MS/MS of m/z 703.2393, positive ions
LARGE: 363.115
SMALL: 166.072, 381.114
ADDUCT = [2M+Na]+
NEUTRAL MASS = 340.1245
FORMULA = C19H20N2O2S
INSTRUMENT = Bruker timsTOF Pro 2
COLLISION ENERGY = 40 eV
CCS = 261.8
